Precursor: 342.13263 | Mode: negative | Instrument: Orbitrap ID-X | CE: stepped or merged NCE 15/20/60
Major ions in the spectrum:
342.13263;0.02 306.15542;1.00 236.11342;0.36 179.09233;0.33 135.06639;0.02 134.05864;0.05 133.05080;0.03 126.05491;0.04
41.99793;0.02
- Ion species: [M+Cl]-
- Neutral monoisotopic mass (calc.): 307.1644
- Possible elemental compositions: C9H21F4N5O2 (+0.3 ppm), C9H22ClN9O (-1.2 ppm), C14H29NO2S2 (-2.4 ppm), C14H21N5O3 (-3.9 ppm), C14H26FNO3S (+4.8 ppm); 9 CHNOPSFCl formulas within 5 ppm
- What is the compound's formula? C14H21N5O3
- Deduced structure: n1cc(NC(=O)CNC(=O)CCC)cnc1N1CCOCC1
